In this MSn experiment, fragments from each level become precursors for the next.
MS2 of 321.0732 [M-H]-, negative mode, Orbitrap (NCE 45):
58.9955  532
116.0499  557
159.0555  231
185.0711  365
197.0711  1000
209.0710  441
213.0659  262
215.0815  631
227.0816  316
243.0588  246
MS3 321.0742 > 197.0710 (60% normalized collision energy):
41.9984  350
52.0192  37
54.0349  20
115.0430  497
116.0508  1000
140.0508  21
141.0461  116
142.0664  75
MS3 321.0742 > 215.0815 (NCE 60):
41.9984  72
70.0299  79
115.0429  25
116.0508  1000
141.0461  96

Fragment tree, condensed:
C15H17N2O2S2- -(C3H8OS2)-> C12H9N2O-
C15H17N2O2S2- -(C3H6S2)-> C12H11N2O2-
{"formula": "C15H18N2O2S2", "smiles": "O=C(NCC1(O)CSCCSC1)c1cc2ccccc2[nH]1"}
